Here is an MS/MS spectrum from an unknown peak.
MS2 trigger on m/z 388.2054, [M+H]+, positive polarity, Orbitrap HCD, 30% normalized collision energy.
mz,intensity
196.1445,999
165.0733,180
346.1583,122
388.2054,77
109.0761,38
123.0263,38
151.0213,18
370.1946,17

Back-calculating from [M+H]+, 388.2054 - 1.0073 yields a neutral mass of 387.1981 Da.
36 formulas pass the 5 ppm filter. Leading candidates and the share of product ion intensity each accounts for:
C21H29N3O2S +0.2 ppm, 100%
C13H25N9O5 +0.7 ppm, 97%
C18H30FN3O3S -2.8 ppm, 90%
C14H26FN9OS +4.2 ppm, 90%
The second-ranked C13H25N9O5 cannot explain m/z 123.0263, whereas C21H29N3O2S assigns it as C7H7S+.
Fragments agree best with C21H29N3O2S, which has 9 rings plus double bonds and a +0.2 ppm error.
The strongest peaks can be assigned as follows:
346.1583 C18H24N3O2S+, loss of propene (C3H6)
196.1445 C10H18N3O+, loss of C11H12OS
165.0733 C10H13S+, loss of C11H17N3O2
123.0263 C7H7S+, loss of C14H23N3O2
109.0761 C6H9N2+, loss of C15H21NO2S
Portions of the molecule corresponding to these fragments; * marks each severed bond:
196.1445 *N1CCC(c2nnc(C(C)C)o2)CC1
165.0733 *Cc1ccc(SC(C)C)cc1
123.0263 *Cc1ccc(S*)cc1
Answer: C21H29N3O2S, CC(C)Sc1ccc(CC(=O)N2CCC(c3nnc(C(C)C)o3)CC2)cc1
